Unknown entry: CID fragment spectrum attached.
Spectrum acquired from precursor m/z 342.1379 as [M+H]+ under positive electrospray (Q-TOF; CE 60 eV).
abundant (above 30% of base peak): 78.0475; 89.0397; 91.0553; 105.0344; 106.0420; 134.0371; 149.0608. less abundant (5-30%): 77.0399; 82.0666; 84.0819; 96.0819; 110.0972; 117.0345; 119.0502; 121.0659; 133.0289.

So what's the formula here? C16H23NO5S
Structural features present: ester; alcohol; methoxy; sulfonamide; benzene ring; piperidine
Tentative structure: COC(=O)c1cc(S(=O)(=O)N2CCCCC2C(C)O)ccc1C
